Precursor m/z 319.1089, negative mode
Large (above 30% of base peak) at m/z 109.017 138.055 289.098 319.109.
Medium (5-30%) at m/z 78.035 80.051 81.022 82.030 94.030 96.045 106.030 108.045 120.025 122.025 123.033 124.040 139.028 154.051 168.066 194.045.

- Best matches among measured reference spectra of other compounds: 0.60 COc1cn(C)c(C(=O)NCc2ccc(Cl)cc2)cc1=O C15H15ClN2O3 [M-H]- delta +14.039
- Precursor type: [M-H]-
- Molecular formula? C16H17FN2O4
- Parent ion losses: CH2O (formaldehyde) to 289.098
- Structure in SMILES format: COc1cn(CC(=O)NCc2ccc(F)cc2)c(CO)cc1=O
- Instrument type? Orbitrap ID-X, MSn scans merged into one pseudo-MS2
- Energy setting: NCE 20/30/40/60 merged
